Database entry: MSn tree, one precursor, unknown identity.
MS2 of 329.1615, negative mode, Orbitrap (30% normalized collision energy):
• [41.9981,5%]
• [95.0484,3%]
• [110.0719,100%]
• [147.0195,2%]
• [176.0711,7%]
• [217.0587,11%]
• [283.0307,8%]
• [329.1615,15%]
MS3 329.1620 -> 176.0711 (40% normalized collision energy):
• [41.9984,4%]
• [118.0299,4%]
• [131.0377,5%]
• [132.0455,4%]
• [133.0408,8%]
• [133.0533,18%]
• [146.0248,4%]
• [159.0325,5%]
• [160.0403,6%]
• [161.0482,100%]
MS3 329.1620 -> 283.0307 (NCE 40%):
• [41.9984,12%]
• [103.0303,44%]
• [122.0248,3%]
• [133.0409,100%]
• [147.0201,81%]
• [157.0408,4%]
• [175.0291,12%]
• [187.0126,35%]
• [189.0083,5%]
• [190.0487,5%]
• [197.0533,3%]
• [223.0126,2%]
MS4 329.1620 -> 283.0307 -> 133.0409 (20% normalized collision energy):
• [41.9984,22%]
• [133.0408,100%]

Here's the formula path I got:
C17H21N4O3- -(C7H11N3O)-> C10H10NO2-
PRECURSOR_TYPE: [M-H]-
What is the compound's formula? C17H22N4O3
Molecular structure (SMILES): COc1cc2c(cc1OC)CN(C(=O)Nc1cc(C)nn1C)CC2
